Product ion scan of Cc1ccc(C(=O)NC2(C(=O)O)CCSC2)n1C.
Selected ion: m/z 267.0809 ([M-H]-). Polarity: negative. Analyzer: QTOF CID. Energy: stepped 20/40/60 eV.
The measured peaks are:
0-5%: m/z 267.0830 [C12H15N2O3S-]
5-30%: m/z 94.0673 [C6H8N-]	136.0772
30-100%: m/z 177.1034 [C10H13N2O-]
